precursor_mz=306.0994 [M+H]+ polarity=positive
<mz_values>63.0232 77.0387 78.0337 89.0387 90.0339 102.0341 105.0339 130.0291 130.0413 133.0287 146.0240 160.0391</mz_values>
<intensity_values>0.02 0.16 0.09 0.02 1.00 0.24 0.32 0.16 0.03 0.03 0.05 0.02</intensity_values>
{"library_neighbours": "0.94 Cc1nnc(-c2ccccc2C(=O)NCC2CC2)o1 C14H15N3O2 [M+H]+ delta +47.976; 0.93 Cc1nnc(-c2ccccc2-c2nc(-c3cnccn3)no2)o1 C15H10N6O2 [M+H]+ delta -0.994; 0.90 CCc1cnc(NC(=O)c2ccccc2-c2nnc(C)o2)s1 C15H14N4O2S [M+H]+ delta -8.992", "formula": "C16H11N5O2", "precursor_ion": "C16H12N5O2+", "rdbe": "14", "groups": "benzene ring, pyridine", "smiles": "Cc1nnc(-c2ccccc2-c2nc(-c3ccccn3)no2)o1", "instrument": "Bruker timsTOF Pro 2", "collision_energy": "60 eV", "ccs": "163.1"}
